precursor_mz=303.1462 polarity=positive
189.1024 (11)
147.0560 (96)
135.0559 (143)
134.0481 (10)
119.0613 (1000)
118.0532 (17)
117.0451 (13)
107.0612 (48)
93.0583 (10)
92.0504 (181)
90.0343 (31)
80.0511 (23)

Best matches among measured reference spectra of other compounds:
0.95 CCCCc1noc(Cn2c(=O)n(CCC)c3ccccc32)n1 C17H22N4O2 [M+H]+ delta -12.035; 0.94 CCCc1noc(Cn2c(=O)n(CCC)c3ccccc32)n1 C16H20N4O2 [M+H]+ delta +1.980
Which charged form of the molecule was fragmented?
[M+H]+
MolecularFormula:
C15H18N4O3
Elemental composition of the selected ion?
C15H19N4O3+
Give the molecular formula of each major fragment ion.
147.0560 C8H7N2O+, 135.0559 C7H7N2O+, 119.0613 C7H7N2+, 107.0612 C6H7N2+
What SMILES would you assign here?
CCCn1c(=O)n(Cc2nc(COC)no2)c2ccccc21
Instrument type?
Bruker timsTOF Pro 2
Collision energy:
60 eV
